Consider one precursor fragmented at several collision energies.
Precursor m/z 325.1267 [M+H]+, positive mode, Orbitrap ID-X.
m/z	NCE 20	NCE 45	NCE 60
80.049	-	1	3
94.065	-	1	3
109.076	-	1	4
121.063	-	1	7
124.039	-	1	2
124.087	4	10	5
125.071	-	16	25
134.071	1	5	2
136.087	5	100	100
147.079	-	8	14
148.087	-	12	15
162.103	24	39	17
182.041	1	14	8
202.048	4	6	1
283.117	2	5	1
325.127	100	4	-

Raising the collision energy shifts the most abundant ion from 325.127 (C15H16F3N4O+) to 136.087 (C7H10N3+).
What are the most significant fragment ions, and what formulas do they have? 182.041 C9H6F2NO+; 162.103 C9H12N3+; 148.087 C8H10N3+; 147.079 C8H9N3+; 136.087 C7H10N3+
Empirical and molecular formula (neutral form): C15H15F3N4O
Inferred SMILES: CCc1cnc(N2CC(Oc3ccnc(C(F)(F)F)c3)C2)nc1
